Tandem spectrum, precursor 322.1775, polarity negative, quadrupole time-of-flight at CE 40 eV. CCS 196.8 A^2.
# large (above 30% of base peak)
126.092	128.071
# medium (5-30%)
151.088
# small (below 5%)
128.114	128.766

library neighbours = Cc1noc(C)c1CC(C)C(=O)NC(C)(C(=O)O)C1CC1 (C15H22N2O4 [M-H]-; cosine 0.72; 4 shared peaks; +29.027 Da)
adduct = [M-H]-
formula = C16H25N3O4
fragments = 151.088 C8H11N2O-, 128.071 C6H10NO2-, 126.092 C7H12NO-
smiles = CC(C)(C)c1noc(CCCC(=O)N2CCCC2CC(=O)O)n1
name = 2-{1-[4-(3-tert-butyl-1,2,4-oxadiazol-5-yl)butanoyl]pyrrolidin-2-yl}acetic acid
